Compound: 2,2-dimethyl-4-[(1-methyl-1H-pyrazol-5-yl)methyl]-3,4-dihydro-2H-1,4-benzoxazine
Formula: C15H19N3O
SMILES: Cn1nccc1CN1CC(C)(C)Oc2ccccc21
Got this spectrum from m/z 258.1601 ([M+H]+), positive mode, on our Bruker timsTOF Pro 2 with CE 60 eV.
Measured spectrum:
>30%: [120.045, 95.060, 93.034, 148.076]
5-30%: [65.039, 77.039, 92.050, 80.050, 160.076, 134.060, 133.053, 83.061, 146.061, 122.060, 120.081, 91.054, 68.050, 79.054, 107.050]
<5%: [176.107]
CCS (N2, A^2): 163.7
